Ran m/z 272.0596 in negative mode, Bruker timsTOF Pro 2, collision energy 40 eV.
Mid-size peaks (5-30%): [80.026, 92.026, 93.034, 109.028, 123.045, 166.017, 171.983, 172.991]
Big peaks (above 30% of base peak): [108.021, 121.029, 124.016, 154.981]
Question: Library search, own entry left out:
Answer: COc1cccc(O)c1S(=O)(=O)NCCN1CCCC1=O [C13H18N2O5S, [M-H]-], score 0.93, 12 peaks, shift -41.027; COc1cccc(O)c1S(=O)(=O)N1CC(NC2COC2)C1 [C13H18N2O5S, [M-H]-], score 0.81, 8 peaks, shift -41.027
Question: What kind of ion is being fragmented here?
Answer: [M-H]-
Question: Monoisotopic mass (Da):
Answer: 273.0671
Question: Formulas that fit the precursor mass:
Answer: C9H17F2NO2S2 (0.0 ppm), C11H15NO5S (-0.8 ppm), C10H13FN3O3P (-3.6 ppm), C8H14ClF2N3O3 (-8.4 ppm); 30 CHNOPSFCl formulas within 10 ppm
Question: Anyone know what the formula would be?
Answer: C11H15NO5S
Question: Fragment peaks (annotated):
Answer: 172.991 C6H5O4S-; 154.981 C6H3O3S-; 123.045 C7H7O2-; 121.029 C7H5O2-; 109.028 C6H5O2-; 108.021 C6H4O2-; 93.034 C6H5O-; 80.026 C5H4O-
Question: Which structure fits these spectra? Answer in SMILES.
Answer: COc1cccc(O)c1S(=O)(=O)NC1CCOC1
